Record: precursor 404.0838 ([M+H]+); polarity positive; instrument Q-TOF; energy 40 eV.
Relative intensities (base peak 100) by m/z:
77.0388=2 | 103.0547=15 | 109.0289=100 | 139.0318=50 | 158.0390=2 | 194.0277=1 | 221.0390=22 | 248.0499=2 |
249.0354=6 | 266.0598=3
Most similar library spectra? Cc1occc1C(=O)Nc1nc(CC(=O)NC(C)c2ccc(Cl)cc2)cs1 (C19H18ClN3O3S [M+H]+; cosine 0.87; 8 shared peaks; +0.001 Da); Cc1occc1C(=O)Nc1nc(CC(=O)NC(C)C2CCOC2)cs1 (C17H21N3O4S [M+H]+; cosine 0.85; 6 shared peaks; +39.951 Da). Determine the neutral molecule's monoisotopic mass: 403.0757. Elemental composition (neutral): C19H18ClN3O3S. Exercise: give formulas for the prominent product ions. 139.0318 C6H7N2S+; 109.0289 C6H5O2+; 103.0547 C8H7+. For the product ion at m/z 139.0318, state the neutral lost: C13H12ClNO3. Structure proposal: Cc1occc1C(=O)Nc1nc(CC(=O)NC(C)c2cccc(Cl)c2)cs1.
